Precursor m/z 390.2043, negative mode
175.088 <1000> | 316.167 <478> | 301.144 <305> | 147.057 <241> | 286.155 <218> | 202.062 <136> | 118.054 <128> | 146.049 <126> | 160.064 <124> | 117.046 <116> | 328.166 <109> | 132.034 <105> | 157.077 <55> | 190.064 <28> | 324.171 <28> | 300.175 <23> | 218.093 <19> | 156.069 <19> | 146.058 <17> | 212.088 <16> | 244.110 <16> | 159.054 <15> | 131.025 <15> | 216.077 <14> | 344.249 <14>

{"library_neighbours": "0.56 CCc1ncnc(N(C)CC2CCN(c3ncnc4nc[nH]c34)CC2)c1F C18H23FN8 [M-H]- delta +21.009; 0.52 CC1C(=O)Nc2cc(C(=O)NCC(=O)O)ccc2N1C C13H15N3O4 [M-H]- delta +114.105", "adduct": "[M+HCOO]-", "formula": "C19H27N3O3", "rdbe": "8", "smiles": "CC(C)C1OCCC1CNC(=O)c1ccc2c(c1)NC(=O)CCN2C", "instrument": "Bruker timsTOF Pro 2", "collision_energy": "60 eV", "ccs": "201.9"}
